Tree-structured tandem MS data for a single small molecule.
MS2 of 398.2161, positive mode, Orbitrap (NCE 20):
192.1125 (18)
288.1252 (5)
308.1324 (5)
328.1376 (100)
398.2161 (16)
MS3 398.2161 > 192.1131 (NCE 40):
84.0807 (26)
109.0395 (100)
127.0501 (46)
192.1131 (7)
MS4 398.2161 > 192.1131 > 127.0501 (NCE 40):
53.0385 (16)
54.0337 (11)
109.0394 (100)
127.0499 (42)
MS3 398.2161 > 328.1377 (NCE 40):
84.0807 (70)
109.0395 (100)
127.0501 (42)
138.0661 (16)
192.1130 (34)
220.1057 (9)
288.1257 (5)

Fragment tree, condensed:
C19H27F3N5O+ -(C9H13F3N2)-> C10H14N3O+
C19H27F3N5O+ -(C5H10)-> C14H17F3N5O+
adduct: [M+H]+
formula: C19H26F3N5O
smiles: c1(C(=O)N2CCCC(n3ccc(C(F)(F)F)n3)C2)cc(C)nn1C(CC)CC
name: 1-[3-methyl-1-(pentan-3-yl)-1H-pyrazole-5-carbonyl]-3-[3-(trifluoromethyl)-1H-pyrazol-1-yl]piperidine
